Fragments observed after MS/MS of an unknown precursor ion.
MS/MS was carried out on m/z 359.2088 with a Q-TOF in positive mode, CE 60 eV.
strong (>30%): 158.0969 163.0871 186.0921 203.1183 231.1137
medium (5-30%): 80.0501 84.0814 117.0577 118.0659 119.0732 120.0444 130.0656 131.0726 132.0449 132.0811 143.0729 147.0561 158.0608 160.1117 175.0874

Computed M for [M+H]+: 359.2088 - 1.0073 = 358.2015
How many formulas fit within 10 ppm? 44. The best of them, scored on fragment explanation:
C12H26N10OS +1.0 ppm, 84%
C19H26N4O3 +2.9 ppm, 94%
C12H23FN10O2 +7.2 ppm, 90%
C16H28ClFN6 -9.1 ppm, 82%
C19H26N4O3 was retained as the molecular formula: +2.9 ppm, RDBE 9, best fragment agreement.
Diagnostic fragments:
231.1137 C13H15N2O2+, loss of C6H12N2O
203.1183 C12H15N2O+, loss of C7H12N2O2
186.0921 C12H12NO+, loss of C7H15N3O2
163.0871 C9H11N2O+, loss of C10H16N2O2
158.0969 C11H12N+, loss of C8H15N3O3
Substructures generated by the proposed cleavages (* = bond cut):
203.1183 *c1ccc(N2CCCC(C(N)=O)C2)cc1
158.0969 *c1ccc(N2CCCC(*)C2)cc1
Everything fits NC(=O)C1CCCN(c2ccc(C(=O)NC3CCCCNC3=O)cc2)C1, a C19H26N4O3 molecule.
Note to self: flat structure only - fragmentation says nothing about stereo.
